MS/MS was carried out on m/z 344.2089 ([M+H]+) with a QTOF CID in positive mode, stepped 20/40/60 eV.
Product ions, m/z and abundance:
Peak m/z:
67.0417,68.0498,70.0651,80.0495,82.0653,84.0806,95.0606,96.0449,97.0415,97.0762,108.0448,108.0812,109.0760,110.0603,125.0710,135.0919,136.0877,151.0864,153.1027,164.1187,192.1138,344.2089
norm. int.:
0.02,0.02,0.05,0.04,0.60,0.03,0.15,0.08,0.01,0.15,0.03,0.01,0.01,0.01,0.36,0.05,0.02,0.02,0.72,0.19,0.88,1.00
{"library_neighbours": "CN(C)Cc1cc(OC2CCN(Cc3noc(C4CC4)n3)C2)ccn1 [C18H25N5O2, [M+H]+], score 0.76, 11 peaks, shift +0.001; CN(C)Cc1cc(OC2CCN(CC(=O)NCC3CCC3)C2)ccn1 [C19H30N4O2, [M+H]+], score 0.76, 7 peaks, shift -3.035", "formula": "C18H25N5O2", "precursor_ion": "C18H26N5O2+", "fragments": "192.1138 C10H14N3O+, 164.1187 C9H14N3+, 153.1027 C8H13N2O+, 125.0710 C6H9N2O+, 82.0653 C5H8N+", "smiles": "CN(C)Cc1cc(OC2CCN(Cc3nc(C4CC4)no3)C2)ccn1"}
